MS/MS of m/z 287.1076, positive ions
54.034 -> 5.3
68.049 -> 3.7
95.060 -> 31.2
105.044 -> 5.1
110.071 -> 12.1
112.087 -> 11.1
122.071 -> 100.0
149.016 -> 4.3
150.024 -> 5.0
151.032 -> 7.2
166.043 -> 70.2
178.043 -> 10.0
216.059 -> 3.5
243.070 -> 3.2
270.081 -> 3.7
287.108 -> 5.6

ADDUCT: [M+H]+
FORMULA: C13H14N6S
SMILES: Cc1csc2ncnc(N3Cc4c(N)nn(C)c4C3)c12
INSTRUMENT: Orbitrap ID-X
COLLISION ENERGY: NCE 45%
